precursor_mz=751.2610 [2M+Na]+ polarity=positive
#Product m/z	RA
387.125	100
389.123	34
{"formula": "C19H22ClFN2O2", "instrument": "Bruker timsTOF Pro 2", "collision_energy": "40 eV", "ccs": "273.1"}
